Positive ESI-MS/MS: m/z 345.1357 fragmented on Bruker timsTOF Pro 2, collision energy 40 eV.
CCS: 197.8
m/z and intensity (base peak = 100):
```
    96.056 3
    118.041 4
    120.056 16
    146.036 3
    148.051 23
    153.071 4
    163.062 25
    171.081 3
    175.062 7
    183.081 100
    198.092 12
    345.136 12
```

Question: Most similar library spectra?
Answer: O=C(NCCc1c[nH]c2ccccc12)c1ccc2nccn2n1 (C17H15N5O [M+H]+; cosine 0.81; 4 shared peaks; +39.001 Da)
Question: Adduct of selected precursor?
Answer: [M+H]+
Question: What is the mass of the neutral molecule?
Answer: 344.1273
Question: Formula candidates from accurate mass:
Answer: C20H16N4O2 (+3.2 ppm), C12H26ClFN4S2 (+3.7 ppm), C14H21ClN4O4 (+9.6 ppm), C14H21FN4O3S (-9.9 ppm), C12H24O11 (-10.0 ppm); 71 CHNOPSFCl formulas within 10 ppm
Question: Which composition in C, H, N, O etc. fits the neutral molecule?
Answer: C20H16N4O2
Question: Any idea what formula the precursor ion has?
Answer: C20H17N4O2+
Question: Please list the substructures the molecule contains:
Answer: amide; phenol; benzene ring; pyridine
Question: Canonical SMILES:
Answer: c1(C(=O)NCc2ccc(-c3ccc(O)cc3)cc2)ccc2nncn2c1
